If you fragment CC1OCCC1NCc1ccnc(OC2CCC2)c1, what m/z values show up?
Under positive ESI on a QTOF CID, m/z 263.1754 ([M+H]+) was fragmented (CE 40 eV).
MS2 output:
tall (over 30%) | 80.050 96.045 106.066 108.045 109.052 162.090 179.118
medium (5 to 30%) | 125.071
Collision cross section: 171.3
